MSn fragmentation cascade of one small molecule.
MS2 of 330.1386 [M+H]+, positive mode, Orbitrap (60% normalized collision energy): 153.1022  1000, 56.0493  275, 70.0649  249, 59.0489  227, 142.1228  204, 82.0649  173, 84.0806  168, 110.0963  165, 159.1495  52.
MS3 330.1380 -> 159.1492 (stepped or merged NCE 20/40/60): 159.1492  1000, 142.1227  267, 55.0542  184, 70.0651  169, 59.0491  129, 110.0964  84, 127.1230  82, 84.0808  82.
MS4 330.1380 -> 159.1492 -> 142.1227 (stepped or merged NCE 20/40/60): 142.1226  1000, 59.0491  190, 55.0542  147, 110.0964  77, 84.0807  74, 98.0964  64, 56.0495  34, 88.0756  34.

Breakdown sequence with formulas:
C15H22ClFN3O2+ -(C7H3ClFNO)-> C8H19N2O+ -(H3N)-> C8H16NO+
Formula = C15H21ClFN3O2
Smiles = c1(F)ccc(NC(=O)NCC2CCN(CCOC)C2)cc1Cl
